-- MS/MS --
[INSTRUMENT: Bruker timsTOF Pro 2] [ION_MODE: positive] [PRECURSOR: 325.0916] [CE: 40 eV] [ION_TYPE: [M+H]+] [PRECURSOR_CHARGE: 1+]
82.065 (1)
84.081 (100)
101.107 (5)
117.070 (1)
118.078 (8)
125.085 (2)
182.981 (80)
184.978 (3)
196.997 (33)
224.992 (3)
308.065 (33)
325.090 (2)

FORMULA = C15H21BrN2O
GROUPS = amide, secondary amine, benzene ring, pyrrolidine, aryl bromide
NAME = 3-(4-bromo-3-methylphenyl)-N-[(pyrrolidin-2-yl)methyl]propanamide
SMILES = c1cc(Br)c(C)cc1CCC(=O)NCC1CCCN1
